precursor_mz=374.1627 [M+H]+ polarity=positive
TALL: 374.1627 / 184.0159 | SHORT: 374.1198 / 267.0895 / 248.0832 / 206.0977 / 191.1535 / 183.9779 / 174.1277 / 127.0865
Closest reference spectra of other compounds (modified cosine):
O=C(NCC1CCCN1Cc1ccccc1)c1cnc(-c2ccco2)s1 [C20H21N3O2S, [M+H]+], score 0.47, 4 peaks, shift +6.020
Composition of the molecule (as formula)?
C20H24ClN3O2
Best-matching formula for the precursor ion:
C20H25ClN3O2+
What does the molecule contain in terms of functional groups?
amide; methoxy; tertiary amine; aniline nitrogen; benzene ring; piperidine; aryl chloride
Give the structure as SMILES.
COc1cc(N)c(Cl)cc1C(=O)NC1CCN(Cc2ccccc2)CC1
What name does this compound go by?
Clebopride
Instrument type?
Orbitrap ID-X
Which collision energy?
NCE 20%
